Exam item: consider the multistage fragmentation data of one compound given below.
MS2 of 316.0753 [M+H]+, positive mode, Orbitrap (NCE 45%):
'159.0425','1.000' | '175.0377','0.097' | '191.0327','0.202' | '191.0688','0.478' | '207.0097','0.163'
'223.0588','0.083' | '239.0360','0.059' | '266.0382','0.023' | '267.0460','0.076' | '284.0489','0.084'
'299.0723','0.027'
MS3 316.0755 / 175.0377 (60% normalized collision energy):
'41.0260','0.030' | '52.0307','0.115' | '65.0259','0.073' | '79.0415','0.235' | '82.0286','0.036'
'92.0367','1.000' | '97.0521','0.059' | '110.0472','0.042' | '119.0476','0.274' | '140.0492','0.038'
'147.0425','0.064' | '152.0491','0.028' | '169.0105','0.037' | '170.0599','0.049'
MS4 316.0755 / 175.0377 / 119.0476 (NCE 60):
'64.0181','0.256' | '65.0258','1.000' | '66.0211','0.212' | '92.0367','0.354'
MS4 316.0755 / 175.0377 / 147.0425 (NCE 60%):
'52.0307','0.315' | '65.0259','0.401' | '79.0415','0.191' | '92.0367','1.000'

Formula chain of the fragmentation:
C15H14N3O3S+, minus C7H9OS gives C8H5N3O2+, minus C2O2 gives C6H5N3+
C15H14N3O3S+, minus C7H9OS gives C8H5N3O2+, minus CO gives C7H5N3O+
{"formula": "C15H13N3O3S", "class": "Organoheterocyclic compounds / Benzimidazoles", "name": "[2-(methoxycarbonylamino)-1H-benzimidazol-5-yl]-oxido-phenylsulfanium", "smiles": "COC(=O)Nc1nc2ccc([S+]([O-])c3ccccc3)cc2[nH]1"}
